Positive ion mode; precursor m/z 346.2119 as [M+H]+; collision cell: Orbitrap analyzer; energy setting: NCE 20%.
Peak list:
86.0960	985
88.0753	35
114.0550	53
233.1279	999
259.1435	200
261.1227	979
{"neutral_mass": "345.2052", "precursor_ion": "C19H28N3O3+", "fragments": "261.1227 C14H17N2O3+, 259.1435 C15H19N2O2+, 233.1279 C13H17N2O2+, 114.0550 C5H8NO2+, 88.0753 C4H10NO+, 86.0960 C5H12N+", "neutral_losses": "C5H11N (piperidine) to 261.1227; C4H9NO (morpholine) to 259.1435", "formula": "C19H27N3O3", "rdbe": "8", "groups": "amide; urea; benzene ring; piperidine; morpholine", "smiles": "O=C(NC(Cc1ccccc1)C(=O)N1CCCCC1)N1CCOCC1"}
